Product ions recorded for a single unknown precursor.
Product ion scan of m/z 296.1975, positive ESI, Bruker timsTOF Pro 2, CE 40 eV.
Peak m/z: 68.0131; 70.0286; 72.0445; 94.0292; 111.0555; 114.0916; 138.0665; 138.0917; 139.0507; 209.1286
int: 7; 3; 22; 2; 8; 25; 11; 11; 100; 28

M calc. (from [M+H]+): 296.1975 - 1.0073 = 295.1902 Da
The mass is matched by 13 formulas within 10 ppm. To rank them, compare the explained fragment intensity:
C15H25N3O3 +2.1 ppm, 100%
C10H26ClN7O +5.0 ppm, 81%
C8H22FN9O2 +7.4 ppm, 36%
C8H25N9OS -0.2 ppm, 23%
In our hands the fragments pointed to C15H25N3O3: +2.1 ppm, RDBE 5.
Interpreting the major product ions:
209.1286 C11H17N2O2+, loss of C4H9NO
139.0507 C6H7N2O2+, loss of C9H19NO
138.0665 C6H8N3O+, loss of C9H18O2
114.0916 C6H12NO+, loss of C9H14N2O2
72.0445 C3H6NO+, loss of C12H20N2O2
Fragment-to-structure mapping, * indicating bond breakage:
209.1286 *CCNC(=O)c1cc(C(CC)CC)no1
139.0507 *CCNC(=O)c1cc(*)no1
114.0916 *CCNC(=O)C(C)C
Compound: CCC(CC)c1cc(C(=O)NCCNC(=O)C(C)C)on1; Formula: C15H25N3O3
